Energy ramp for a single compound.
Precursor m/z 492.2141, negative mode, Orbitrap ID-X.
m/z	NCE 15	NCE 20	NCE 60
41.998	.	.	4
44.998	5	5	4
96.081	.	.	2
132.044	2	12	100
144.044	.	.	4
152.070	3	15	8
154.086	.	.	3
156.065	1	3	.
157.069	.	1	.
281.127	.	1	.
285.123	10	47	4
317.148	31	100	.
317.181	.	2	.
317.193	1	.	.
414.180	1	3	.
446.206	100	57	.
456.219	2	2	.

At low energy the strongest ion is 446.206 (C26H28N3O4-), but at high energy 132.044 (C8H6NO-) outgrows it.
Adduct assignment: [M+HCOO]-
Which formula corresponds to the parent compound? C26H29N3O4
State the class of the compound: Organic acids and derivatives / Carboxylic acids and derivatives
Proposed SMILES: COC(=O)C(Cc1c[nH]c2ccccc12)NC(=O)C(CC(C)C)N1Cc2ccccc2C1=O
Known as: EiM08-03966
